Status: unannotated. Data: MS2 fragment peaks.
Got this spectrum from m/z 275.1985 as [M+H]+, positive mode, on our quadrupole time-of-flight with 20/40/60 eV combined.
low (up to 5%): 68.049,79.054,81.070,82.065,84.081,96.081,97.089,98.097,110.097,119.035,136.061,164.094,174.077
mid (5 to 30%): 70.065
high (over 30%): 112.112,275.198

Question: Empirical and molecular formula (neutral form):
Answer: C14H22N6
Question: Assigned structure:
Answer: CCn1cnc2c(NCC3CCC(C)N3C)ncnc21
